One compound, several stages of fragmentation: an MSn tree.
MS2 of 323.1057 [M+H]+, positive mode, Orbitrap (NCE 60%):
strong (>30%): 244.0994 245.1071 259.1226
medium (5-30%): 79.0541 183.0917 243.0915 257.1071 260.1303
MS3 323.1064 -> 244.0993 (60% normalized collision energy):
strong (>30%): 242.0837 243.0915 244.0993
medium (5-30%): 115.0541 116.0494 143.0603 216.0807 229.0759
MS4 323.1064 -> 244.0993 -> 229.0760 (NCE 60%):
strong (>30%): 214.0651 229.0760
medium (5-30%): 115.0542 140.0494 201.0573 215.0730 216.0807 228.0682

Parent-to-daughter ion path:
C18H16ClN4+ -(CH4ClN2)-> C17H12N2+ -(CH3)-> C16H9N2+
Molecular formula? C18H15ClN4. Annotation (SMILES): Cc1cc2c(cc1Cl)Nc1cc(-c3ccccc3)nnc1N2C.
